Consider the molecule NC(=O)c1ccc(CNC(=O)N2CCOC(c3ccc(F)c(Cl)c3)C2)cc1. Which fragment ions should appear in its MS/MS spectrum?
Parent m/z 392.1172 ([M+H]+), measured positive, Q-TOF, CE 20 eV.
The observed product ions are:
over 30%: 216.0592 [C10H12ClFNO+]; 392.1181 [C19H20ClFN3O3+] | 5 to 30%: 134.0607; 375.0910 [C19H17ClFN2O3+]
